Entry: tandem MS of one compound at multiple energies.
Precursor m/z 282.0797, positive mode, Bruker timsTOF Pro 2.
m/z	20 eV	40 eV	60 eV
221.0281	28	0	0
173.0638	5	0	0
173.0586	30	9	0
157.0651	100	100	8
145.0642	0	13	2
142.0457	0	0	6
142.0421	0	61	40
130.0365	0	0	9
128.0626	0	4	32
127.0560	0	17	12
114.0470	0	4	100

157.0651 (C11H9O+) rules the low-energy spectrum, and 114.0470 (C9H6+) rules the high-energy one.
Adduct: [M+H]+
Fragments: 221.0281 C11H9O3S+; 157.0651 C11H9O+; 145.0642 C10H9O+; 142.0421 C10H6O+; 128.0626 C10H8+; 114.0470 C9H6+
Formula: C13H15NO4S
Smiles: C(O)CNS(=O)(=O)c1ccc2cc(OC)ccc2c1
